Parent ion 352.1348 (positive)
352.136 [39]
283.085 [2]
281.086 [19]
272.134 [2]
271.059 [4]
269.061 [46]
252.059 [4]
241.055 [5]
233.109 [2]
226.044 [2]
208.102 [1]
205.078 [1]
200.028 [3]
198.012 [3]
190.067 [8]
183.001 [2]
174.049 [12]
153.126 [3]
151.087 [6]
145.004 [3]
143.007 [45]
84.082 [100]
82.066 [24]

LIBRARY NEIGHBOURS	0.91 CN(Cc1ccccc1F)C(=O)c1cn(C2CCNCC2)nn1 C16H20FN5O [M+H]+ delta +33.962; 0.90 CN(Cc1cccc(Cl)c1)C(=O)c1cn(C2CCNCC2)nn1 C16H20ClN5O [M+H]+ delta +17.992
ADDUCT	[M+H]+
NEUTRAL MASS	351.1262
CANDIDATE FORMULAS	C15H24Cl2FN3O (-1.5 ppm), C16H19ClFN5O (+3.7 ppm), C11H25ClF2N3O3P (-4.2 ppm), C14H21N7S2 (-7.0 ppm), C15H27Cl2N3S (-7.8 ppm); 74 CHNOPSFCl formulas within 10 ppm
FORMULA	C16H19ClFN5O
DIAGNOSTIC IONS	84.082 = tetrahydropyridinium (piperidine type)
SMILES	CN(Cc1ccc(F)cc1Cl)C(=O)c1cn(C2CCNCC2)nn1
INSTRUMENT	Bruker timsTOF Pro 2
COLLISION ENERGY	20 eV
CCS	180.9
